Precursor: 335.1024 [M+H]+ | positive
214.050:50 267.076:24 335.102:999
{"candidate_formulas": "C19H14N2O4 (-0.7 ppm), C11H24ClO7P (+0.9 ppm), C13H23N2O2PS2 (+3.8 ppm), C12H11FN8O3 (+3.9 ppm); 46 CHNOPSFCl formulas within 5 ppm", "formula": "C19H14N2O4", "fragments": "214.050 C12H8NO3+", "smiles": "c1ccc2c(c1)Oc1ccc(NC(=O)c3ccco3)cc1C(=O)N2C", "instrument": "Orbitrap ID-X", "collision_energy": "NCE 20"}
